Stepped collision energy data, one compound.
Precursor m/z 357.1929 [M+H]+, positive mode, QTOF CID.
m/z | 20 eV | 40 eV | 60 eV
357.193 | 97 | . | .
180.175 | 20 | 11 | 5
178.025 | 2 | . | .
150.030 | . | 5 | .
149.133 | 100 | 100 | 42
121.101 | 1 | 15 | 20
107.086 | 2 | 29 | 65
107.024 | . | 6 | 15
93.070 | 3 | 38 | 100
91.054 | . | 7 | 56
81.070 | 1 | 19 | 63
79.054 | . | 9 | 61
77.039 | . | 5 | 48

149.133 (C11H17+) is most intense at low collision energy but is overtaken by 93.070 (C7H9+) at high collision energy.
{"fragments": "180.175 C12H22N+, 149.133 C11H17+, 121.101 C9H13+, 107.086 C8H11+, 107.024 C5H3N2O+, 93.070 C7H9+, 81.070 C6H9+, 79.054 C6H7+", "formula": "C19H24N4O3", "smiles": "CN(CC12CC3CC(CC(C3)C1)C2)C(=O)Cn1c(=O)[nH]cc(C#N)c1=O", "name": "N-[(adamantan-1-yl)methyl]-2-(5-cyano-2,6-dioxo-1,2,3,6-tetrahydropyrimidin-1-yl)-N-methylacetamide"}
